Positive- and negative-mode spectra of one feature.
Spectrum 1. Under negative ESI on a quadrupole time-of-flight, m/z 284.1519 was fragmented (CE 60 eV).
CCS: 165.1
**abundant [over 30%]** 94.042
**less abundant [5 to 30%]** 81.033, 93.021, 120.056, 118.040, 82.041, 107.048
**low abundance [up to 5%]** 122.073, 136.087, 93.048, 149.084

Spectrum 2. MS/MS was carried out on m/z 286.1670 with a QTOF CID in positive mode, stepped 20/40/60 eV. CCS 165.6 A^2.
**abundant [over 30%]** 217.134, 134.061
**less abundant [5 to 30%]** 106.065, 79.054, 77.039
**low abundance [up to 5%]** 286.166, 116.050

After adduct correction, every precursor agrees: 285.1592 from 284.1519 as [M-H]-, 285.1597 from 286.1670 as [M+H]+.
{"formula": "C15H19N5O", "fragments": "from the [M+H]+ precursor, 217.134 C13H17N2O+; 134.061 C8H8NO+; 106.065 C7H8N+; 79.054 C6H7+; 77.039 C6H5+", "smiles": "NC(=O)c1cccc(CN2CCCCC2c2nc[nH]n2)c1"}
